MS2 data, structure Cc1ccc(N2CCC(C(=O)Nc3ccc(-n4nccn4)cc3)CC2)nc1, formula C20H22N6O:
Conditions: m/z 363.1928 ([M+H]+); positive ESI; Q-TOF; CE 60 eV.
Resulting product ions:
**dominant** 121.076 [C7H9N2+],92.050 [C6H6N+],147.092 [C9H11N2+]
**intermediate** 159.067 [C8H7N4+],173.108 [C11H13N2+],132.069 [C8H8N2+],185.108 [C12H13N2+],133.076 [C8H9N2+]
Ion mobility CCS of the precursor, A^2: 193.0
